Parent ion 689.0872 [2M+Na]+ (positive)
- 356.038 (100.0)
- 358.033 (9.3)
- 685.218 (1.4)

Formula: C16H10ClF2N3O
Instrument: Bruker timsTOF Pro 2
Collision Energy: stepped 20/40 eV
Ccs: 233.3
